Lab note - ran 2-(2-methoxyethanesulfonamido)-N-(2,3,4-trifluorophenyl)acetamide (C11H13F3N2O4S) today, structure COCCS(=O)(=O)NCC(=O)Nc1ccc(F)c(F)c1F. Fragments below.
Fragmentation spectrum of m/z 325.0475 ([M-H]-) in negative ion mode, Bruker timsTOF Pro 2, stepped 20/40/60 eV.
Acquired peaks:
**big peaks, > 30 %** 293.0220 [C10H8F3N2O3S-] / 203.0440 [C8H6F3N2O-] / 201.0281 [C8H4F3N2O-] / 156.0266 [C7H4F2NO-] / 154.0108 [C7H2F2NO-] / 146.0222 [C6H3F3N-]
**mid-size peaks, 5–30 %** 325.0486 [C11H12F3N2O4S-] / 183.0379 [C8H5F2N2O-] / 181.0220 [C8H3F2N2O-] / 133.9964 / 129.0155 / 123.0113 [C3H7O3S-] / 106.0100 [C6HFN-] / 93.0016 [C2H5O2S-] / 90.9858 [C2H3O2S-] / 86.0035
**small peaks, ≤ 5 %** 178.0175 [C5H8NO4S-] / 163.0303 / 145.9914 [C4H4NO3S-] / 126.0156 [C6H2F2N-]
CCS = 161.7
